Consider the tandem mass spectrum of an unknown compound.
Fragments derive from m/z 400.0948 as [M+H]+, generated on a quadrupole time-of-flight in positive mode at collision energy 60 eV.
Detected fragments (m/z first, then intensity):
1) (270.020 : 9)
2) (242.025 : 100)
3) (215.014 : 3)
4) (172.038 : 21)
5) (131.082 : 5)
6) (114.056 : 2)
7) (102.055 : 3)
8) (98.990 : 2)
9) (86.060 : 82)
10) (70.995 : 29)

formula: C17H16F3N3O3S
smiles: s1cc(CC(=O)N2CCOC(C(N)=O)C2)nc1-c1cccc(C(F)(F)F)c1
